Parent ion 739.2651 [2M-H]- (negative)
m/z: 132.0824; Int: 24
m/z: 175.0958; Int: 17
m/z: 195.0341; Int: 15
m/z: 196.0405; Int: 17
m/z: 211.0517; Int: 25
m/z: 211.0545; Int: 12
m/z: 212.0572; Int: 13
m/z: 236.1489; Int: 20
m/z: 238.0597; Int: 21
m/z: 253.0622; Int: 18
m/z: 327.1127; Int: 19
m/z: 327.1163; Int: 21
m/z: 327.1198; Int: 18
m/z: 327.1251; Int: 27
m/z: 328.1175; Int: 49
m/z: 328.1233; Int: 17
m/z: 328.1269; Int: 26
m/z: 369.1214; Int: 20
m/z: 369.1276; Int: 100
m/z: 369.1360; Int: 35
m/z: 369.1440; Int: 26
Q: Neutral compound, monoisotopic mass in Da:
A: 370.1351
Q: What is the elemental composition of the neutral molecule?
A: C20H22N2O3S
Q: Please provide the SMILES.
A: c12ccccc1C(CNS(=O)(=O)c1ccc3c(c1)N(C(C)=O)CCC3)C2
Q: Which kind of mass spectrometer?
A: Bruker timsTOF Pro 2
Q: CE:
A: 60 eV
